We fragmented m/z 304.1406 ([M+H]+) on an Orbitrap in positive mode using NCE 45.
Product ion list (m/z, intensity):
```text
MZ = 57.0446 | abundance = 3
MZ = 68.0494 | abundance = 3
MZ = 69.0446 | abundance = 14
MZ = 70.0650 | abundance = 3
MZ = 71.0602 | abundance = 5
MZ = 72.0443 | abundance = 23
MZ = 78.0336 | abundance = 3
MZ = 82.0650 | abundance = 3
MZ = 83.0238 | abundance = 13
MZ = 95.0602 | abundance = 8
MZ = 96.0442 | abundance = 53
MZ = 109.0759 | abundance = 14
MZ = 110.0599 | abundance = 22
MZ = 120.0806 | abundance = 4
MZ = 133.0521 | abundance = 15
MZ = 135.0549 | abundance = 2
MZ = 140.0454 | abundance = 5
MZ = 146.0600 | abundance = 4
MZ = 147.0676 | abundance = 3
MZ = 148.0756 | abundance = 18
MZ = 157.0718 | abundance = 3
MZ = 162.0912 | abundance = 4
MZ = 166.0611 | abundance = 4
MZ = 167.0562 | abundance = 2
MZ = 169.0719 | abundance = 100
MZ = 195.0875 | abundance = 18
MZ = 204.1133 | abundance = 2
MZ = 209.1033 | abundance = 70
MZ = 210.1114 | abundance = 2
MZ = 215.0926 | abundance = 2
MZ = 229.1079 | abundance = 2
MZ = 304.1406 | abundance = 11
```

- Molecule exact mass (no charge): 303.1331
- The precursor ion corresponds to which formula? C14H18N5O3+
- Which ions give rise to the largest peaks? 209.1033 C9H13N4O2+; 169.0719 C6H9N4O2+; 148.0756 C9H10NO+; 110.0599 C6H8NO+; 96.0442 C5H6NO+
- Fragment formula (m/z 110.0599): C6H8NO+
- Which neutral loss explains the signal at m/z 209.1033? C5H5NO
- State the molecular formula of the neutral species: C14H17N5O3
- Unsaturation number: 9
- Structural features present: methoxy, pyridine
- Canonical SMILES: COc1nc(OC)nc(N2CC(COc3cccnc3)C2)n1
